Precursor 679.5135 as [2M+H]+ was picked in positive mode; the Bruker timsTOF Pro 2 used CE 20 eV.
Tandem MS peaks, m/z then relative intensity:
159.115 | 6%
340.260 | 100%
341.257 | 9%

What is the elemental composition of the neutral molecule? C18H33N3O3. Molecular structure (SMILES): CCC1(CC)CCC(NC(=O)N2CCN(C(=O)COC)CC2)CC1. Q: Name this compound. N-(4,4-diethylcyclohexyl)-4-(2-methoxyacetyl)piperazine-1-carboxamide.
